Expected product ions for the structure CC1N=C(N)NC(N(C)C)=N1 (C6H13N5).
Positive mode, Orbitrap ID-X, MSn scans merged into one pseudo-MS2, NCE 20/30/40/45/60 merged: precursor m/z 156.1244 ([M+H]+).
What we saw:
above 30% of base peak: 71.0601; 113.0820; 156.1244
5-30%: 43.0290; 44.0493; 46.0650; 68.0241; 72.0805; 86.0710
below 5%: 69.0445; 85.0506; 96.0554
